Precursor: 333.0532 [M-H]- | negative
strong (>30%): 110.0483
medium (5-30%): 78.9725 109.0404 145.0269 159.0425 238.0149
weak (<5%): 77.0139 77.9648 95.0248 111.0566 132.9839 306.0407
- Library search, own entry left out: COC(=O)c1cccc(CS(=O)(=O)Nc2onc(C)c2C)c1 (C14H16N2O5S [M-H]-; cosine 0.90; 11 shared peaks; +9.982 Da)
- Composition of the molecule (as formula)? C13H13F3N2O3S
- Deduced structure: C(F)(F)(F)c1ccccc1CS(=O)(=O)Nc1onc(C)c1C
- Which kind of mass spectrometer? Bruker timsTOF Pro 2
- Energy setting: 40 eV
- CCS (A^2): 167.3
